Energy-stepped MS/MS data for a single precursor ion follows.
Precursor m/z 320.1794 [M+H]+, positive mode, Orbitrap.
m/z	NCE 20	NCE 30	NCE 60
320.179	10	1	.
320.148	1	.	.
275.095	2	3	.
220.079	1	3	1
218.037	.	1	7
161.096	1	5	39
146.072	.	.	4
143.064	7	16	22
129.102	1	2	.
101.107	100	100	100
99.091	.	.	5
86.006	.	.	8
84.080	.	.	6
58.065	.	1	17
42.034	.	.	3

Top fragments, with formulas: 161.096 C11H13O+; 143.064 C6H11N2S+; 101.107 C5H13N2+; 58.065 C3H8N+. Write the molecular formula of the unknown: C17H25N3OS. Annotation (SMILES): CN1CCN(C(=S)NC(=O)c2ccc(C(C)(C)C)cc2)CC1.
